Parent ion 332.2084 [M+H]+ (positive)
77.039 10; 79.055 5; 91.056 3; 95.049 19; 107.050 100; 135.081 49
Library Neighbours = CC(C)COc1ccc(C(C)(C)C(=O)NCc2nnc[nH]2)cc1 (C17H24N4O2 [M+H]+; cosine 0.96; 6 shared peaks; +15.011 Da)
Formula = C17H25N5O2
Fragments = 135.081 C9H11O+; 107.050 C7H7O+; 95.049 C6H7O+; 79.055 C6H7+; 77.039 C6H5+
Diagnostic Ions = 77.039 = phenyl
Smiles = CC(C)COc1ccc(C(C)(C)C(=O)N(C)Cc2nnn[nH]2)cc1
Instrument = Bruker timsTOF Pro 2
Collision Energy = 60 eV
Ccs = 187.6
